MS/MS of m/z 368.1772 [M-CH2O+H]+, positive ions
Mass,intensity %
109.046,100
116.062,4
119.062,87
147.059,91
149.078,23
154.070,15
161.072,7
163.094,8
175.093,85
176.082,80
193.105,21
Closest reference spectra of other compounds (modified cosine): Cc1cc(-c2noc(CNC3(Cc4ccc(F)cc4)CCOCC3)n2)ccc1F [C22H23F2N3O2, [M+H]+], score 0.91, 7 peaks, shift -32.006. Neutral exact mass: 397.1802. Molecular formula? C22H24FN3O3. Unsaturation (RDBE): 12. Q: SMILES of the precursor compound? COc1ccc(-c2noc(CNC3(Cc4ccc(F)cc4)CCOCC3)n2)cc1. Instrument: Bruker timsTOF Pro 2. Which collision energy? stepped 20/40 eV. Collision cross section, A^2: 187.0.
